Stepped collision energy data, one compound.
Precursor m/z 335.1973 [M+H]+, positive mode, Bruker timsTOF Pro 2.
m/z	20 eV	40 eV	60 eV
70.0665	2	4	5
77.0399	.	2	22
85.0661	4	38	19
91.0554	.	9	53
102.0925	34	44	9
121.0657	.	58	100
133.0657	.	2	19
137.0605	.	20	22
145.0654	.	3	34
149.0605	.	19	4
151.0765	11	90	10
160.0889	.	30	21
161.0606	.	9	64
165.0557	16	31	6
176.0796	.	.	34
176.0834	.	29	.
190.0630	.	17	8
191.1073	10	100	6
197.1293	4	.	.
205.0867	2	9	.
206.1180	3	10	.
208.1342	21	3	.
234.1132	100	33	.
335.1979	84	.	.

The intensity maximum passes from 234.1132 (C13H16NO3+) at low energy to 121.0657 (C8H9O+) at high energy.
- Which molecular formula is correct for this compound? C18H26N2O4
- Inferred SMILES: COc1ccc(OC)c(C2CCCN2C(=O)NCC2CCCO2)c1
